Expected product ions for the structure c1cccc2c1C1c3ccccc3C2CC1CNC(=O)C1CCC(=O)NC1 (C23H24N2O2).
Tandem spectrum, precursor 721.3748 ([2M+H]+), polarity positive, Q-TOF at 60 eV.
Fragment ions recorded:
91.055 6 C7H7+
98.060 3 C5H8NO+
141.070 2 C11H9+
178.078 13 C14H10+
183.114 11 C9H15N2O2+
219.117 57 C17H15+
236.144 15 C17H18N+
248.144 3 C18H18N+
290.155 7 C20H20NO+
332.166 28 C22H22NO2+
344.166 12 C23H22NO2+
361.191 100 C23H25N2O2+
CCS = 270.3
